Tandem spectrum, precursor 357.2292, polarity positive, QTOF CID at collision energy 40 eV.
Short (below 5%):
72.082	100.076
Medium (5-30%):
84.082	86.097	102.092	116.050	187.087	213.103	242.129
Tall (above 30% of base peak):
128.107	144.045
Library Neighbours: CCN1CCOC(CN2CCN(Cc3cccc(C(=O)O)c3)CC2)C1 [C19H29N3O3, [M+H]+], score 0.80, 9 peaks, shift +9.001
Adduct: [M+H]+
Candidate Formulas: C20H28N4O2 (+2.0 ppm), C16H34ClFN2O3 (-6.4 ppm), C13H33FN6S2 (+7.6 ppm), C15H26F2N8 (-8.2 ppm); 35 CHNOPSFCl formulas within 10 ppm
Formula: C20H28N4O2
Fragments: 242.129 C14H16N3O+; 213.103 C13H13N2O+; 187.087 C11H11N2O+; 144.045 C9H6NO+; 128.107 C7H14NO+; 116.050 C8H6N+; 102.092 C5H12NO+; 86.097 C5H12N+
Rdbe: 9
Smiles: CCN1CCOC(CN2CCN(C(=O)c3ccc(C#N)cc3C)CC2)C1
